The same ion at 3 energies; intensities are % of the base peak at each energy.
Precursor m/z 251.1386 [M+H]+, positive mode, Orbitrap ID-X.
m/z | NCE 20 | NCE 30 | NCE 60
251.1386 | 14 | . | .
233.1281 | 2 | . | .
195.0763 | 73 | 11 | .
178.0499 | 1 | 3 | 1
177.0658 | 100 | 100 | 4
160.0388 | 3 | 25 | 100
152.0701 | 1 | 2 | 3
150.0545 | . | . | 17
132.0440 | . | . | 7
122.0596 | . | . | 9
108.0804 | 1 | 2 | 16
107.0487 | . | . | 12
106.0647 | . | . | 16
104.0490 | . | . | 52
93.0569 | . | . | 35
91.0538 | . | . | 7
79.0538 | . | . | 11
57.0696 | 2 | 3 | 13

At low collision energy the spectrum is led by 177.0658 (C9H9N2O2+); at high energy, 160.0388 (C9H6NO2+) takes over.
fragments: 195.0763 C9H11N2O3+, 177.0658 C9H9N2O2+, 160.0388 C9H6NO2+, 150.0545 C8H8NO2+, 108.0804 C7H10N+, 107.0487 C7H7O+, 106.0647 C7H8N+, 104.0490 C7H6N+
formula: C13H18N2O3
smiles: Cc1ccc(C(=O)O)cc1NC(=O)NC(C)(C)C
